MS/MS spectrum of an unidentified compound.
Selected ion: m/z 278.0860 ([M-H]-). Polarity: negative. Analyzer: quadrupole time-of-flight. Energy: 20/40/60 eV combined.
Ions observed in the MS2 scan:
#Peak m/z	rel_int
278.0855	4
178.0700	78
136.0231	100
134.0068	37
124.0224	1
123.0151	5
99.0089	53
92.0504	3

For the [M-H]- case the neutral comes to 278.0860 + 1.0073 = 279.0933 Da.
Mass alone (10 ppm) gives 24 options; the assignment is C14H17NO3S, error +1.3 ppm, RDBE 7.
Here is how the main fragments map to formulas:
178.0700 C10H12NS-, loss of C4H4O3
136.0231 C7H6NS-, loss of C7H10O3
134.0068 C7H4NS-, loss of C7H12O3
123.0151 C6H5NS-, loss of C8H11O3
99.0089 C4H3O3-, loss of C10H13NS
The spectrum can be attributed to 4-(2-methyl-2,3,4,5-tetrahydro-1,5-benzothiazepin-5-yl)-4-oxobutanoic acid, C14H17NO3S, CC1CCN(C(=O)CCC(=O)O)c2ccccc2S1.
